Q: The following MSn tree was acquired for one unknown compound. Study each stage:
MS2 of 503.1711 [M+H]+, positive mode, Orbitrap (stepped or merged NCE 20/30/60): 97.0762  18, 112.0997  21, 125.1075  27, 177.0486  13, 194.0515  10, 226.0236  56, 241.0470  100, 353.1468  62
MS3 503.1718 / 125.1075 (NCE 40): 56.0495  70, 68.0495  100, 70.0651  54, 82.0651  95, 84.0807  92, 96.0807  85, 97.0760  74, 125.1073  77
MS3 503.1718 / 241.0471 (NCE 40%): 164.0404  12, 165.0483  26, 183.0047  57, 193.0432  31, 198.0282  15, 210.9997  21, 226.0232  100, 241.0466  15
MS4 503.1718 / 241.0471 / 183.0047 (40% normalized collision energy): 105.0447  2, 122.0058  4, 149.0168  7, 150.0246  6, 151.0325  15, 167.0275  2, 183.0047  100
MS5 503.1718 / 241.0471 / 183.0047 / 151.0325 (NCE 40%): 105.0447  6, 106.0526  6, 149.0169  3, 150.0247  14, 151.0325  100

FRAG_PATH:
C23H31N6OS3+, minus C16H18N4OS3 gives C7H13N2+
C23H31N6OS3+, minus C13H18N4S gives C10H13N2OS2+, minus C3H6O gives C7H7N2S2+, minus S gives C7H7N2S+
Elemental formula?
C23H30N6OS3
Translate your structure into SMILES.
n1c(C)cc(SC)c(NC(=O)CN2CCN(CCSc3nc4ccccc4[nH]3)CC2)c1SC
